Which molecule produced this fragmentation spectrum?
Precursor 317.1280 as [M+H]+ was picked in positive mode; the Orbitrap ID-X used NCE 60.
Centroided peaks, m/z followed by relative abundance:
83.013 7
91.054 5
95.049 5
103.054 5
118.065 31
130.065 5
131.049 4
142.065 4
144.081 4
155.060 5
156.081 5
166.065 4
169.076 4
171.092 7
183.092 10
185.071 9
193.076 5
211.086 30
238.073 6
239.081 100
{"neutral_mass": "316.1212", "precursor_ion": "C20H17N2O2+", "fragments": "239.081 C14H11N2O2+, 211.086 C13H11N2O+, 183.092 C12H11N2+", "neutral_losses": "C6H6 (benzene) to 239.081", "diagnostic_ions": "91.054 = benzyl/tropylium", "formula": "C20H16N2O2", "rdbe": "14", "groups": "nitrile, benzene ring, pyridine", "smiles": "c1(Cc2ccccc2)c(O)c(C#N)c(C)n(-c2ccccc2)c1=O"}
